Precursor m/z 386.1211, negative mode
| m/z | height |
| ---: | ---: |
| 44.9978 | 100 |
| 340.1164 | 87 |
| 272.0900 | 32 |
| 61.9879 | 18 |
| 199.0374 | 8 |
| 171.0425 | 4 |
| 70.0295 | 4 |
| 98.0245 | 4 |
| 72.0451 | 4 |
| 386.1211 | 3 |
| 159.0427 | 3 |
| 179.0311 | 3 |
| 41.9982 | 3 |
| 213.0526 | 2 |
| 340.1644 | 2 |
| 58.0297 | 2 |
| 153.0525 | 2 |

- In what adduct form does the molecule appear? [M+HCOO]-
- Neutral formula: C17H18F3NO3
- Annotated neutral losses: CH2O2 (formic acid from the adduct) to 340.1164
- Which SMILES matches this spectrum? CC(O)(CNC(=O)CCc1ccc(C(F)(F)F)cc1)c1ccco1
- Instrument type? Orbitrap ID-X
- Which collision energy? NCE 15/20/60 merged
